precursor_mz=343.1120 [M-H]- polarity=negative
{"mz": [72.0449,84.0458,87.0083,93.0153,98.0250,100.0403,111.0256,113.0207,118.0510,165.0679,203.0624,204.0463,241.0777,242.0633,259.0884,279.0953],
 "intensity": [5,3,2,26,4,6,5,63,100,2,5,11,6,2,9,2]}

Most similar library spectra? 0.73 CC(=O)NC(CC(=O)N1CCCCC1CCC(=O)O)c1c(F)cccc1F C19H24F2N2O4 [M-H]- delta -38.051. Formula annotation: C15H18F2N2O5. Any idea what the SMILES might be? OC(=O)C(C)(O)CNC(=O)CCCNC(=O)c1ccc(F)cc1F. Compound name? 3-{4-[(2,4-difluorophenyl)formamido]butanamido}-2-hydroxy-2-methylpropanoic acid. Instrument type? Bruker timsTOF Pro 2. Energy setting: 40 eV. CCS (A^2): 173.4.
